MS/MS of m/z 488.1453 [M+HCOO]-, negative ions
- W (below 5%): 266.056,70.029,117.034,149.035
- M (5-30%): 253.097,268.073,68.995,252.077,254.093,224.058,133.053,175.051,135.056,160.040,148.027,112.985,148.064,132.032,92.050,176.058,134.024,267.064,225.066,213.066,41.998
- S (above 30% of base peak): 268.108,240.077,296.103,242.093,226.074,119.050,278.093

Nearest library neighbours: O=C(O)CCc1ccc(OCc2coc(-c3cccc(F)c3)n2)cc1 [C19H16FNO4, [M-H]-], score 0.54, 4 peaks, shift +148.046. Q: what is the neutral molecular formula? C25H21N3O5. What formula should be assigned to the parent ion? C26H22N3O7-. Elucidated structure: CC1Oc2ccc(NC(=O)c3cccc(NC(=O)C4Cc5ccccc5O4)c3)cc2NC1=O. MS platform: Orbitrap ID-X. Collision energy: NCE 60.
